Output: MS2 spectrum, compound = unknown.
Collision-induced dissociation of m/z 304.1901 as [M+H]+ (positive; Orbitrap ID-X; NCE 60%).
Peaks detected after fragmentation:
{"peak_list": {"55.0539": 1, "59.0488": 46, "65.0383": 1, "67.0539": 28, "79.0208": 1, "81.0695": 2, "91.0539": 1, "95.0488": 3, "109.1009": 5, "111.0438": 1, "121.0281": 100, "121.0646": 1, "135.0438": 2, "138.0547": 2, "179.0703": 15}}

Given [M+H]+, one obtains M = 304.1901 - 1.0073 = 303.1828 Da.
Formula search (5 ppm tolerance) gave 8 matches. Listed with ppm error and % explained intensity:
C13H26ClN5O +0.8 ppm, 91%
C18H25NO3 -2.0 ppm, 99%
C11H25N7OS -4.3 ppm, 50%
Formula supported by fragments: C18H25NO3, -2.0 ppm, RDBE 7.
Interpreting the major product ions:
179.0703 C10H11O3+, loss of C8H15N
121.0281 C7H5O2+, loss of C11H21NO
109.1009 C8H13+, loss of C10H13NO3
67.0539 C5H7+, loss of C13H19NO3
59.0488 C3H7O+, loss of C15H19NO2
Fragmentation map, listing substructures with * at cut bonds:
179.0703 *C(=O)c1ccc(OCCOC)cc1
121.0281 *Oc1ccc(C(*)=O)cc1
109.1009 *CCC1=CCCCC1
59.0488 *CCOC
Compound: N-[2-(1-cyclohexen-1-yl)ethyl]-4-(2-methoxyethoxy)benzamide. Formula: C18H25NO3. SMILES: COCCOc1ccc(C(=O)NCCC2=CCCCC2)cc1.
